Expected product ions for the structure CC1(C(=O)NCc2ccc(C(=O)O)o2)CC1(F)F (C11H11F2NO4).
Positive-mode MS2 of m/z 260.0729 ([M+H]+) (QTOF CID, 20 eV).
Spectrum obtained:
'79.019' '3.5' | '91.036' '6.4' (C4H5F2+) | '97.029' '4.9' (C5H5O2+) | '98.062' '2.0' (C5H8NO+) | '100.056' '4.7' (C5H7FN+) | '119.031' '20.6' (C5H5F2O+) | '120.062' '8.1' (C5H8F2N+) | '125.024' '100.0' (C6H5O3+) | '127.019' '2.3' | '148.057' '4.0' (C6H8F2NO+) | '192.066' '3.0' | '242.063' '62.9' (C11H10F2NO3+)
